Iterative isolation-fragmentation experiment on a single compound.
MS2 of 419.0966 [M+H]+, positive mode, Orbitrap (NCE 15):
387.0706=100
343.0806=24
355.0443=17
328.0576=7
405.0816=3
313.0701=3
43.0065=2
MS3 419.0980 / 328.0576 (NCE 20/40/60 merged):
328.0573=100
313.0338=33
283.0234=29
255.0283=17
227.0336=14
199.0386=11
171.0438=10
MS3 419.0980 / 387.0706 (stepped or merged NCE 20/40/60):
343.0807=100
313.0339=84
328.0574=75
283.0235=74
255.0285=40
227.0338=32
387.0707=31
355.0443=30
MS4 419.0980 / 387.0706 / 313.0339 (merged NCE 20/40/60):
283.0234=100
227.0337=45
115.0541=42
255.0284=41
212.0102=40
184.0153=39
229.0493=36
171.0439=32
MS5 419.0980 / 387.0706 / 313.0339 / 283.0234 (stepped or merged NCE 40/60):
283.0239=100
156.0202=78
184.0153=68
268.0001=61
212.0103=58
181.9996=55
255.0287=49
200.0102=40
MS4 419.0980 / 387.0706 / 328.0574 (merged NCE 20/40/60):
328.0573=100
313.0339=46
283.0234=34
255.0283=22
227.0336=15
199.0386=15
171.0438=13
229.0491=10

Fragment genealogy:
C20H19O10+, minus C3H7O3 gives C17H12O7+
C20H19O10+, minus CH4O gives C19H15O9+, minus C3H6O2 gives C16H9O7+, minus CH2O gives C15H7O6+
C20H19O10+, minus CH4O gives C19H15O9+, minus C2H3O2 gives C17H12O7+
- Give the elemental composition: C20H18O10
- Structural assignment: C(=O)(OC)c1cc(OC)c2c(c1-c1c(C(=O)OC)cc(OC)c3c1OCO3)OCO2
- Identify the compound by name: Bifendate
